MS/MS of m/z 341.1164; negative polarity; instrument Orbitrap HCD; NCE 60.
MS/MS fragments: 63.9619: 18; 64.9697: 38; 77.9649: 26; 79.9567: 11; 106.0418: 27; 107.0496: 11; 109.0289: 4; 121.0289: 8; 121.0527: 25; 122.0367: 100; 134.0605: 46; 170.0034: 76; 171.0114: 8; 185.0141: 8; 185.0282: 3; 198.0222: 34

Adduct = [M-H]-
Neutral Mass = 342.1249
Candidate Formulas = C12H20F2N2O7 (-0.5 ppm), C15H25ClF2O2S (+1.4 ppm), C15H22N2O5S (-3.7 ppm); 39 CHNOPSFCl formulas within 5 ppm
Formula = C15H22N2O5S
Fragments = 198.0222 C8H8NO3S-; 170.0034 C7H6O3S-; 106.0418 C7H6O-; 77.9649 NO2S-; 64.9697 HO2S-
Smiles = COc1ccc(S(=O)(=O)N2CCCN(CC(=O)O)CC2)cc1C
